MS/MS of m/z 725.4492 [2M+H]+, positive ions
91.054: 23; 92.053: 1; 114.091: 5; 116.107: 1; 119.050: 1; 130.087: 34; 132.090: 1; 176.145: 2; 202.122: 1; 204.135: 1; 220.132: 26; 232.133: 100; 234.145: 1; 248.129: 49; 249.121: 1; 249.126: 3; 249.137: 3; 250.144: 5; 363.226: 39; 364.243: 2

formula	C20H30N2O4
diagnostic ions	91.054 = benzyl/tropylium
smiles	c1(C(=O)N(CC(=O)O)C(C)CC)ccc(CN2CC(C)OC(C)C2)cc1
name	2-[N-(butan-2-yl)-1-{4-[(2,6-dimethylmorpholin-4-yl)methyl]phenyl}formamido]acetic acid
instrument	Bruker timsTOF Pro 2
collision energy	60 eV
ccs	276.7
